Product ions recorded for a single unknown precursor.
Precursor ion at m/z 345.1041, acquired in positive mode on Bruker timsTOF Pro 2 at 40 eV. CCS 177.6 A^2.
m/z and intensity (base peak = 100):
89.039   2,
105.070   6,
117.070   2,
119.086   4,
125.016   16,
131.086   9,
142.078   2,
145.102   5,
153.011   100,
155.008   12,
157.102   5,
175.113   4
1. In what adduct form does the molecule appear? [M+H]+
2. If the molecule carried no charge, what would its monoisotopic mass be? 344.0961
3. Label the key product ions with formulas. 153.011 C8H6ClO+, 125.016 C7H6Cl+
4. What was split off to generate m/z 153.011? C7H16N2O2S
5. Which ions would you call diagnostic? 125.016 = chlorobenzyl
6. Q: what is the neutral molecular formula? C15H21ClN2O3S
7. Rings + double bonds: 6
8. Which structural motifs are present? amide; sulfonamide; benzene ring; pyrrolidine; aryl chloride
9. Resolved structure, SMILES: Cc1ccc(C(=O)N2CCC(S(=O)(=O)NC(C)C)C2)c(Cl)c1
